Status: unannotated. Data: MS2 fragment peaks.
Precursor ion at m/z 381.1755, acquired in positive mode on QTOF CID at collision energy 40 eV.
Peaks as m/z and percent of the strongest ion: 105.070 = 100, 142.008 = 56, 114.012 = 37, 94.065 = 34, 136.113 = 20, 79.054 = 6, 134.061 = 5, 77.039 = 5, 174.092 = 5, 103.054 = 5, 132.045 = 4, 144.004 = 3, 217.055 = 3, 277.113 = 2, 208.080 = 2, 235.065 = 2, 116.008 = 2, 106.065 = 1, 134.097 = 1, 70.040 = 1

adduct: [M+H]+
formula: C21H24N4OS
smiles: CC(C)N(C(=O)CSc1nncn1C(C)c1ccccc1)c1ccccc1
